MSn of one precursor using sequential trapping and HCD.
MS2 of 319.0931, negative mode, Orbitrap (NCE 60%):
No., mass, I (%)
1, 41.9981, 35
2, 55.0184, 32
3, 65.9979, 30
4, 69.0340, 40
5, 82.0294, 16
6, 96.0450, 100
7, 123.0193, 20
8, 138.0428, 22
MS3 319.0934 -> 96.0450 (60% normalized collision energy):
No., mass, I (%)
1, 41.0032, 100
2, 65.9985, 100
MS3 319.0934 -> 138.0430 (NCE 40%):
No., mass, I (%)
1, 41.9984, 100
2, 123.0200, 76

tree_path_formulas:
C15H15N2O6- -(C10H9NO5)-> C5H6NO-
C15H15N2O6- -(C9H9O4)-> C6H6N2O2-
{"adduct": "[M+HCOO]-", "formula": "C14H14N2O4", "smiles": "c1(C)noc(C)c1C(=O)NCc1cccc(C(=O)O)c1"}
